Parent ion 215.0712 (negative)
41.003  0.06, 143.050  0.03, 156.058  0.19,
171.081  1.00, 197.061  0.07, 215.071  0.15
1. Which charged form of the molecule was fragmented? [M-H]-
2. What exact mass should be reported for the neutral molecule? 216.0786
3. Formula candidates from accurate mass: C11H14F2S (+0.2 ppm), C13H12O3 (-0.8 ppm), C5H14ClFN4O2 (-2.1 ppm), C8H13ClN4O (+3.2 ppm), C7H13N4O2P (+4.0 ppm); 6 CHNOPSFCl formulas within 5 ppm
4. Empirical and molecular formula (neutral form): C13H12O3
5. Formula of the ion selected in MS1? C13H11O3-
6. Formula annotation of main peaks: 197.061 C13H9O2-, 171.081 C12H11O-, 156.058 C11H8O-, 143.050 C10H7O-, 41.003 C2HO-
7. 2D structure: O=C(O)CCc1ccc2ccccc2c1O
8. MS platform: Orbitrap ID-X, MSn scans merged into one pseudo-MS2
9. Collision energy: stepped or merged NCE 20/30/40/60
